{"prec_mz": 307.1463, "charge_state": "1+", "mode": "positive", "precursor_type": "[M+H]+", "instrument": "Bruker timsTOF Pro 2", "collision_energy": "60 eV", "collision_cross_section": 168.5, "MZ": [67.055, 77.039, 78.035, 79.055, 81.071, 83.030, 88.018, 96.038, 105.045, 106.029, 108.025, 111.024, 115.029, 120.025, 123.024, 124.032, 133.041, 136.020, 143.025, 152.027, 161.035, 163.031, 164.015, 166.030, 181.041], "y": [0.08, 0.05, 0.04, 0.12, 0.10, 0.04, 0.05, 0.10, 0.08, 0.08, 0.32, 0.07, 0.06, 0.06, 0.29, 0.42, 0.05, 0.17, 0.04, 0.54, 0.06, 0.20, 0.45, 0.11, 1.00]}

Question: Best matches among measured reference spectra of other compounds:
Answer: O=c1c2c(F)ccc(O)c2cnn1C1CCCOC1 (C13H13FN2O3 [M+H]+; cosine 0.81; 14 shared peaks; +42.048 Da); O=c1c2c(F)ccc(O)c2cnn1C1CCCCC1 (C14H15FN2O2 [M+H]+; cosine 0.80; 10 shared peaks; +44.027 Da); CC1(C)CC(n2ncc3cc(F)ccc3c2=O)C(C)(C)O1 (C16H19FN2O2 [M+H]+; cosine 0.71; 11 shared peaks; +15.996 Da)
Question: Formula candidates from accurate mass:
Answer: C11H22F4N2OS (+0.4 ppm), C16H19FN2O3 (+3.4 ppm), C13H23ClF4O (+5.4 ppm), C9H22N8S2 (-6.1 ppm), C10H20FN6O2P (+6.8 ppm); 36 CHNOPSFCl formulas within 10 ppm
Question: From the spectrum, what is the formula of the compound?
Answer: C16H19FN2O3
Question: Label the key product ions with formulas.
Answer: 181.041 C8H6FN2O2+; 164.015 C8H3FNO2+; 163.031 C8H4FN2O+
Question: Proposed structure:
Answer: CC1(C)CC(n2ncc3c(O)ccc(F)c3c2=O)C(C)(C)O1
